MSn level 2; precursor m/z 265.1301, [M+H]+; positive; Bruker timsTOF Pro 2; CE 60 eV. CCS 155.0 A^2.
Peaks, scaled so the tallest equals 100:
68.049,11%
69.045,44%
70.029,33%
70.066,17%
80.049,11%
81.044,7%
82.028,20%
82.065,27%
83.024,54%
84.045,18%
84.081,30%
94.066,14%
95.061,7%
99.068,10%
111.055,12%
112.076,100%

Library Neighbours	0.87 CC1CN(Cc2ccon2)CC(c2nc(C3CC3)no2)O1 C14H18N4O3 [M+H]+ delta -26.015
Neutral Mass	264.1222
Formula	C12H16N4O3
Fragments	112.076 C6H10NO+; 84.081 C5H10N+; 84.045 C4H6NO+; 83.024 C3H3N2O+; 82.065 C5H8N+; 82.028 C4H4NO+; 70.029 C3H4NO+; 69.045 C3H5N2+
Groups	tertiary amine, morpholine
Smiles	C1(c2nc(C)no2)CN(Cc2ccon2)CC(C)O1
